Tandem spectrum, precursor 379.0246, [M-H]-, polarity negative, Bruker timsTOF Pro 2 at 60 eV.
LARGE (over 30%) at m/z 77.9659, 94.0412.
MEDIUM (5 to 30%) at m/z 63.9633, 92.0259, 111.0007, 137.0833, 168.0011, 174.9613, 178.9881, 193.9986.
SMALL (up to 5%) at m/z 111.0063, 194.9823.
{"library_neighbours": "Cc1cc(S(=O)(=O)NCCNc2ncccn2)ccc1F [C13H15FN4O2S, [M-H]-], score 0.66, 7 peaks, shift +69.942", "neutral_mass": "380.0322", "formula": "C13H12ClF3N4O2S", "fragments": "178.9881 C7H3ClF3-, 137.0833 C6H9N4-, 111.0007 C6H4Cl-, 94.0412 C4H4N3-, 92.0259 C4H2N3-, 77.9659 NO2S-, 63.9633 O2S-", "smiles": "O=S(=O)(NCCNc1ncccn1)c1ccc(Cl)cc1C(F)(F)F", "name": "4-chloro-N-{2-[(pyrimidin-2-yl)amino]ethyl}-2-(trifluoromethyl)benzene-1-sulfonamide"}
